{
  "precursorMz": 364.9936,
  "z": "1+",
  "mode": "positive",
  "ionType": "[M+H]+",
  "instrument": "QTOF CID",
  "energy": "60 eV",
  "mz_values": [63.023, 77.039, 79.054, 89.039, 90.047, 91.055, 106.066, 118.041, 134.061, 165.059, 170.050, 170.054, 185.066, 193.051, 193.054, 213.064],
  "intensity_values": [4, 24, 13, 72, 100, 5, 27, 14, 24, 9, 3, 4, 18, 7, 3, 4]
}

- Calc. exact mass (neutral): 363.9859
- What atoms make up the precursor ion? C15H11BrFN2O3+
- Major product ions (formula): 118.041 C8H6O+; 90.047 C7H6+; 89.039 C7H5+; 79.054 C6H7+
- Chemical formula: C15H10BrFN2O3
- Present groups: amide; benzene ring; aryl fluoride; aryl bromide
- Assigned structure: c1(=O)oc2cc(F)c(Br)cc2n1Cc1cccc(C(N)=O)c1
- Substance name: 3-[(5-bromo-6-fluoro-2-oxo-2,3-dihydro-1,3-benzoxazol-3-yl)methyl]benzamide
